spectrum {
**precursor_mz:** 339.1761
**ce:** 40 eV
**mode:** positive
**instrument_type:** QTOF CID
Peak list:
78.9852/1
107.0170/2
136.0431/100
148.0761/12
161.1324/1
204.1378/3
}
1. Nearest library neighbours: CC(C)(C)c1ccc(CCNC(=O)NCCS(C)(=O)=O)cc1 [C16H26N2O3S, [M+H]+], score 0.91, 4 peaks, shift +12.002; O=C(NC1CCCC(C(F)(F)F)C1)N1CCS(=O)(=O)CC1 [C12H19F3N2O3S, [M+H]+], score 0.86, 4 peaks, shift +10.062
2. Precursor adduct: [M+H]+
3. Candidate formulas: C14H22N6O4 (-4.2 ppm), C17H26N2O3S (+7.1 ppm), C19H27FO2S (-8.1 ppm); 41 CHNOPSFCl formulas within 10 ppm
4. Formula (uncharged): C17H26N2O3S
5. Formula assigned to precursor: C17H27N2O3S+
6. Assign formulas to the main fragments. 204.1378 C13H18NO+; 148.0761 C9H10NO+; 136.0431 C4H10NO2S+
7. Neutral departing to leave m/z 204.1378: C4H9NO2S
8. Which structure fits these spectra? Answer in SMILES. CC(C)(C)c1ccc(CCNC(=O)N2CCS(=O)(=O)CC2)cc1
